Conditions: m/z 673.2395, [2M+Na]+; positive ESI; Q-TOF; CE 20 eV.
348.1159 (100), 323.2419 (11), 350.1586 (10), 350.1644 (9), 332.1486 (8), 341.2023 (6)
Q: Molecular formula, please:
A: C15H20FN3O2S
Q: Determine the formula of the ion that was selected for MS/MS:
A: C30H40F2N6NaO4S2+
